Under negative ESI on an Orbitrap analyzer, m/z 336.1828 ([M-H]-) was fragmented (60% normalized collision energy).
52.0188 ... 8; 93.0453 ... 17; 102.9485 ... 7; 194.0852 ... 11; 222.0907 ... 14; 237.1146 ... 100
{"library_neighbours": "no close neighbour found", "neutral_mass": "337.1903", "candidate_formulas": "C11H24F5N5O (-0.1 ppm), C19H23N5O (-0.5 ppm), C11H25ClFN9 (-1.4 ppm), C18H27NO5 (+3.4 ppm); 11 CHNOPSFCl formulas within 5 ppm", "formula": "C19H23N5O", "fragments": "237.1146 C14H13N4-, 222.0907 C13H10N4-, 52.0188 C3H2N-", "name": "N-BUTYL-2-{5,7-DIMETHYL-2-PHENYL-[1,2,4]TRIAZOLO[1,5-A]PYRIMIDIN-6-YL}ACETAMIDE", "smiles": "CCCCNC(=O)Cc1c(C)nc2nc(-c3ccccc3)nn2c1C"}
